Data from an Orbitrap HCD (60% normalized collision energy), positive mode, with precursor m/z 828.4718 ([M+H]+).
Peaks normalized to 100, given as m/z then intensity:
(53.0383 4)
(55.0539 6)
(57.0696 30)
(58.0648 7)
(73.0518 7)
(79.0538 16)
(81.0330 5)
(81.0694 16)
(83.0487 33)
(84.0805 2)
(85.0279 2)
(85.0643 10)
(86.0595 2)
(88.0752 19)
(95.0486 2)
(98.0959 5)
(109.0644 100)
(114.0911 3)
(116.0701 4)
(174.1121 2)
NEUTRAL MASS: 827.4667
PRECURSOR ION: C42H70NO15+
FRAGMENTS: 109.0644 C7H9O+, 88.0752 C4H10NO+, 83.0487 C5H7O+, 79.0538 C6H7+, 57.0696 C4H9+
DIAGNOSTIC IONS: 57.0696 = butyl cation
FORMULA: C42H69NO15
RDBE: 9
CLASS: Organooxygen compounds / Carbohydrates and carbohydrate conjugates
GROUPS: ester, lactone, aldehyde, alcohol, methoxy, tertiary amine
SMILES: COC1C(OC(C)=O)CC(=O)OC(C)CC=CC=CC(O)C(C)CC(CC=O)C1OC1OC(C)C(OC2CC(C)(O)C(OC(=O)CC(C)C)C(C)O2)C(N(C)C)C1O
NAME: josamycin
